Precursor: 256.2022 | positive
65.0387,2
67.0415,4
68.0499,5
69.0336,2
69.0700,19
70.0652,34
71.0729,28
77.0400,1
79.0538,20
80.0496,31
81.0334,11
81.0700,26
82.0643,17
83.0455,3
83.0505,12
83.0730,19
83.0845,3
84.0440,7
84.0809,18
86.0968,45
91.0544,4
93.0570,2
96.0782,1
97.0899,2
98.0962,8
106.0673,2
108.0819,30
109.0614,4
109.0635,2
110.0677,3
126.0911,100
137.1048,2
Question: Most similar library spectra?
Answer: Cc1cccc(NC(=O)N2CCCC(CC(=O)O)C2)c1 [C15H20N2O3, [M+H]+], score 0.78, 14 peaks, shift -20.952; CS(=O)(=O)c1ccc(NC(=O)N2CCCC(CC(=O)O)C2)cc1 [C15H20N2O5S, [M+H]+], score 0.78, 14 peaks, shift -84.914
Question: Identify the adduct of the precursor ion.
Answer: [M+H]+
Question: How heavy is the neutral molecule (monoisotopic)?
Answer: 255.1947
Question: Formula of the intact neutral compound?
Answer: C13H25N3O2
Question: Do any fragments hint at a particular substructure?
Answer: 84.0809 = tetrahydropyridinium (piperidine type)
Question: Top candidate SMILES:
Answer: CC(C)(C)C(N)C(=O)N1CCCC(CC(N)=O)C1
Question: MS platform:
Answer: Bruker timsTOF Pro 2
Question: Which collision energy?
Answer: 60 eV
Question: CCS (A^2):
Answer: 157.7
